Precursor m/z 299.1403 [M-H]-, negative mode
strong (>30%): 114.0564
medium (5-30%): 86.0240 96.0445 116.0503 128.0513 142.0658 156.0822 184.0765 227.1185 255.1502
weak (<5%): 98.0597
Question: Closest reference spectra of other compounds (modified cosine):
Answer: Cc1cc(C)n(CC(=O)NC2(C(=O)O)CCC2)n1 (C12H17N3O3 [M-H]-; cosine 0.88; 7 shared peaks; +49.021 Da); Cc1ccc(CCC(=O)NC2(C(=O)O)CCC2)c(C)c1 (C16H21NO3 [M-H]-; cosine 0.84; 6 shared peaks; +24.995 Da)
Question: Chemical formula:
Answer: C17H20N2O3
Question: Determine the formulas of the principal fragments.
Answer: 227.1185 C14H15N2O-; 184.0765 C12H10NO-; 114.0564 C5H8NO2-
Question: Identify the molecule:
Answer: 1-[4-(1H-indol-3-yl)butanamido]cyclobutane-1-carboxylic acid
Question: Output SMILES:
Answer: O=C(CCCc1c[nH]c2ccccc12)NC1(C(=O)O)CCC1
Question: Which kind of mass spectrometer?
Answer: Bruker timsTOF Pro 2
Question: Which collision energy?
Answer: 40 eV
Question: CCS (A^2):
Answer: 171.5
